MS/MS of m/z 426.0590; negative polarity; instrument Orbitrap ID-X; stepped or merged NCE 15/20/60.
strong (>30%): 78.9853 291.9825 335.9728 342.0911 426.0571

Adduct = [M+Cl]-
Formula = C18H22BrN3O2
Groups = amide; alcohol; benzene ring; imidazole; aryl bromide
Smiles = O=C(CCc1cccc(Br)c1)NC1CC(Cn2ccnc2)CC1O
